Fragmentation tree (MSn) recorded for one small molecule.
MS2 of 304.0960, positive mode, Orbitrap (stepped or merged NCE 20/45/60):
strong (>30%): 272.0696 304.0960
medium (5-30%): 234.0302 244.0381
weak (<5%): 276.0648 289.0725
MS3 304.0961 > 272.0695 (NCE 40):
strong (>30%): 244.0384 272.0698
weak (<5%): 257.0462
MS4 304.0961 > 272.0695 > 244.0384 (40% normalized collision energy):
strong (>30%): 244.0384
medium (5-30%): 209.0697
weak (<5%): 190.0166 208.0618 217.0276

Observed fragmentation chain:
C14H15ClN5O+ -(CH4O)-> C13H11ClN5+ -(C2H4)-> C11H7ClN5+
1. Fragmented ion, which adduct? [M+H]+
2. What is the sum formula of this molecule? C14H14ClN5O
3. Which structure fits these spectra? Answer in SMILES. CCn1cnc2c(Nc3cc(Cl)ccc3OC)ncnc21
